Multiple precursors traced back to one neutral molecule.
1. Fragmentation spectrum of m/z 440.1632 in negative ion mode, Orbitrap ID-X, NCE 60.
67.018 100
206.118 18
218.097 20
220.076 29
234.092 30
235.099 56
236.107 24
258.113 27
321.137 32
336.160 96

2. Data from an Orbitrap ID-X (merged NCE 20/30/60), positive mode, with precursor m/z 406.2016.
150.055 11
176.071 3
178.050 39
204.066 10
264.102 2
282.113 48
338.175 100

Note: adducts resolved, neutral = 405.1938 from 440.1632 as [M+Cl]-; 405.1943 from 406.2016 as [M+H]+.
{"formula": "C25H27NO4", "fragments": "from the [M+Cl]- precursor, 336.160 C21H22NO3-, 321.137 C20H19NO3-, 234.092 C16H12NO-, 220.076 C15H10NO-, 67.018 C4H3O-", "smiles": "C(C)CCOC(=O)C1=C(C)NC2=C(C(=O)CC(c3ccccc3)C2)C1c1ccco1"}
